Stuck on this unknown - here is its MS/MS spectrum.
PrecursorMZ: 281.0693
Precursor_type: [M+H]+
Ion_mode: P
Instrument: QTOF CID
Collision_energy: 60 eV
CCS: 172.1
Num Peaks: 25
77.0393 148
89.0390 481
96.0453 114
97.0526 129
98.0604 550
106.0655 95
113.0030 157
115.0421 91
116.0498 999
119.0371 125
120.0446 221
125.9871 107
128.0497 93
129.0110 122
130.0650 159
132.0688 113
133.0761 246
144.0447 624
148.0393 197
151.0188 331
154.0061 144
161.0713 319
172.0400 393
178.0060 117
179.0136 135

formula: C13H13ClN2O3
groups: amide; methoxy; benzene ring; aryl chloride
name: N-(4-chloro-3-methoxyphenyl)-2,4-dimethyl-1,3-oxazole-5-carboxamide
smiles: COc1cc(NC(=O)c2oc(C)nc2C)ccc1Cl
